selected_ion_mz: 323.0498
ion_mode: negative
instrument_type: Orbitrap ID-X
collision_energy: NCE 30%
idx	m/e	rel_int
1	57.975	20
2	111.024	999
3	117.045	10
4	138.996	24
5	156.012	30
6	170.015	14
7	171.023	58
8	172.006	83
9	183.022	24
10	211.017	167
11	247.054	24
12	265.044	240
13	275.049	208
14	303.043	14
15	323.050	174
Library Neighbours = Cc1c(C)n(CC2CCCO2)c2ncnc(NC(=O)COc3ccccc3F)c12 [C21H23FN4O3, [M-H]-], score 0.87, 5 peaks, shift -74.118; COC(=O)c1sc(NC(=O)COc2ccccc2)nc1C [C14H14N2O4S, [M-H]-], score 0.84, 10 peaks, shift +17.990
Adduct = [M-H]-
Formula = C14H13FN2O4S
Precursor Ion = C14H12FN2O4S-
Smiles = s1c(NC(=O)COc2ccccc2F)nc(C)c1C(=O)OC
